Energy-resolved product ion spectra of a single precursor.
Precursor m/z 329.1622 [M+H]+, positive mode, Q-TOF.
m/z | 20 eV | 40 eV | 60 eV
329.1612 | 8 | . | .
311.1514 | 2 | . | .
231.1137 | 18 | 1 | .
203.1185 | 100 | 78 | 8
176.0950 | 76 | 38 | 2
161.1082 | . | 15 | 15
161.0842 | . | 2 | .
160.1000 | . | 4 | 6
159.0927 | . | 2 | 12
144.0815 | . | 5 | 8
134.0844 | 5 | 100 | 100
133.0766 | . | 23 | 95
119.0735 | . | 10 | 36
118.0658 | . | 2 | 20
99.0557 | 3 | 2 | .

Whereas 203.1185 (C12H15N2O+) is the most intense fragment under gentle conditions, 134.0844 (C8H10N2+) prevails under harsh ones.
Assigned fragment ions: 231.1137 C13H15N2O2+, 203.1185 C12H15N2O+, 176.0950 C10H12N2O+, 161.1082 C10H13N2+, 159.0927 C10H11N2+, 134.0844 C8H10N2+, 133.0766 C8H9N2+, 119.0735 C8H9N+. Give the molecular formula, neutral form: C17H20N4O3. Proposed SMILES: CC(=O)N1CCc2cc(NC(C)C(=O)Nc3cc(C)on3)ccc21.
